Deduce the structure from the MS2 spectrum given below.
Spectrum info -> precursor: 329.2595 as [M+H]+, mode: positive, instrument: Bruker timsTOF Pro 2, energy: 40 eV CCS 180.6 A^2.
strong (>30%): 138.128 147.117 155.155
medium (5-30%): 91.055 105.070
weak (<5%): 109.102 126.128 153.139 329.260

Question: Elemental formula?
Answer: C21H32N2O
Question: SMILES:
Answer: C1CNCC1C1CCN(C(=O)Cc2ccc(CC(C)C)cc2)CC1
